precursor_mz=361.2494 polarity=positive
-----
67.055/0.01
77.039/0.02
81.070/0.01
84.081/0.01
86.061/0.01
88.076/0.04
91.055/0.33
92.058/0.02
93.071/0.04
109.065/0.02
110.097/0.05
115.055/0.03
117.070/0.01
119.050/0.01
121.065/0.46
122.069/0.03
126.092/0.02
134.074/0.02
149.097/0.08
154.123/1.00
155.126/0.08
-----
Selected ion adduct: [M+H]+. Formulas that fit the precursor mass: C14H32N8OS (+0.4 ppm), C21H32N2O3 (+2.3 ppm), C15H33N6O2P (+5.2 ppm), C16H30F2N6O (-7.8 ppm); 21 CHNOPSFCl formulas within 10 ppm. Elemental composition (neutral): C21H32N2O3. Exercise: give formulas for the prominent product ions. 154.123 C9H16NO+; 121.065 C8H9O+; 91.055 C7H7+. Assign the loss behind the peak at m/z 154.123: C12H17NO2. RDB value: 7. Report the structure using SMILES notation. COc1ccccc1C(C)(C)NC(=O)CC1(N2CCOCC2)CCCC1. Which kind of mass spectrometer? Bruker timsTOF Pro 2. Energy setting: 60 eV. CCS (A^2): 187.0.
